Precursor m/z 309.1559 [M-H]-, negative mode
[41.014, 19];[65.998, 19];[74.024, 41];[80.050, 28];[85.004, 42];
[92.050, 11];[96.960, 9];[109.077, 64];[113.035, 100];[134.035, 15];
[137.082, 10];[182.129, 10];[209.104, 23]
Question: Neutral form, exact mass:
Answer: 310.1641
Question: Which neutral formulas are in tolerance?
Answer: C14H30O3S2 (-1.5 ppm), C14H25ClF2N2O (+2.7 ppm), C14H22N4O4 (-3.0 ppm); 11 CHNOPSFCl formulas within 5 ppm
Question: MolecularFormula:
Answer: C14H22N4O4
Question: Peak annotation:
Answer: 209.104 C9H13N4O2-; 134.035 C6H4N3O-; 92.050 C6H6N-; 80.050 C5H6N-; 74.024 C2H4NO2-; 65.998 C3NO-
Question: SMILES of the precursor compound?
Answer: CCCOCC(=O)N1CCCC1c1n[nH]nc1C(=O)OCC
Question: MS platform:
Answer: Orbitrap ID-X
Question: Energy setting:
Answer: NCE 60
